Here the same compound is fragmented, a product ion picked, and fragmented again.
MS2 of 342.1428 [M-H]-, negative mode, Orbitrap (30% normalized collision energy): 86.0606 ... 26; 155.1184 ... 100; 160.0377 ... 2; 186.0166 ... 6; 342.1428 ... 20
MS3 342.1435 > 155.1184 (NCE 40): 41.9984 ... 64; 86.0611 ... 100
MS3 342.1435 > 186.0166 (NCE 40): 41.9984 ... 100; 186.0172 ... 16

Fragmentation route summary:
C16H19F3N3O2- -(C8H4F3NO)-> C8H15N2O-
Question: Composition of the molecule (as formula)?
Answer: C16H20F3N3O2
Question: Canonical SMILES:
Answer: CC(C)C(=O)N1CCN(C(=O)Nc2ccccc2C(F)(F)F)CC1
